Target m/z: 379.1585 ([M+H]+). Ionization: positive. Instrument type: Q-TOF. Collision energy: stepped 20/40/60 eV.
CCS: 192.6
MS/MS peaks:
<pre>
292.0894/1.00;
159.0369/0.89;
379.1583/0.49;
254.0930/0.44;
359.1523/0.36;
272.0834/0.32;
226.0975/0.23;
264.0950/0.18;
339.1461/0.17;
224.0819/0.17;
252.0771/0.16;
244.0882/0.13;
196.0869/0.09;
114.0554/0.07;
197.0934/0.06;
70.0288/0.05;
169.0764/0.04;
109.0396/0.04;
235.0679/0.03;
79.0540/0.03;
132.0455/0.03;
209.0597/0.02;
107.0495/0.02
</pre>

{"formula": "C18H20F2N4O3", "smiles": "Cc1ccc(NC(=O)c2cnn(C)c2C(F)F)cc1C(=O)N1CCOCC1"}
